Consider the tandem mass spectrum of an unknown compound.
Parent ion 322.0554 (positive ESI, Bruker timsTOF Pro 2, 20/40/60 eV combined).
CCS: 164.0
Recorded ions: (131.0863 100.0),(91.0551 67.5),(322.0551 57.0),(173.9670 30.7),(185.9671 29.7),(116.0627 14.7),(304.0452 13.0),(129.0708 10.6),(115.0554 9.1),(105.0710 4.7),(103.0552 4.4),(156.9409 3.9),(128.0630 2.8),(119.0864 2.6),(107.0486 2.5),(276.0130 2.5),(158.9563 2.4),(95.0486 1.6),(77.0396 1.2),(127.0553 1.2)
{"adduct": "[M+H]+", "formula": "C14H16BrN3O", "smiles": "OCCC(CNc1ncc(Br)cn1)c1ccccc1"}
